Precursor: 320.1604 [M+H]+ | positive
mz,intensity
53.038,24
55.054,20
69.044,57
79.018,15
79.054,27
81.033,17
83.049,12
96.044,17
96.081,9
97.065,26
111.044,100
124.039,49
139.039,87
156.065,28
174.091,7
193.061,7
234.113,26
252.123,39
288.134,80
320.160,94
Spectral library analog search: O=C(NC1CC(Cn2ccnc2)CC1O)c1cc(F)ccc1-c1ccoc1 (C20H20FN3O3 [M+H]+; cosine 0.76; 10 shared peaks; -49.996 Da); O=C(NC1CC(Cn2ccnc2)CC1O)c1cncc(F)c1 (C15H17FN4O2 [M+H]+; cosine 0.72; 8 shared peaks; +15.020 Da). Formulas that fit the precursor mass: C16H21N3O4 (-0.3 ppm), C10H22N7O3P (+3.0 ppm), C11H24F3N3O2S (-3.2 ppm), C17H17N7 (-4.4 ppm); 16 CHNOPSFCl formulas within 5 ppm. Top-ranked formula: C16H21N3O4. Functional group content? amide, alcohol, methoxy, furan, imidazole. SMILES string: COCc1ccc(C(=O)NC2CC(Cn3ccnc3)CC2O)o1. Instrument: Orbitrap ID-X. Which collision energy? NCE 20/30/60 merged.
